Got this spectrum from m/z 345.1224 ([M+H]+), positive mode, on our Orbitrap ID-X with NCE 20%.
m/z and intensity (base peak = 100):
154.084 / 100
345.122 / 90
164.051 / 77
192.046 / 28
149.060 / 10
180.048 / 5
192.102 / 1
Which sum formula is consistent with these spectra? C16H16F4N2O2. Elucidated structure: O=C1Nc2ccc(F)cc2C1CC(=O)N1CCCC(C(F)(F)F)C1.
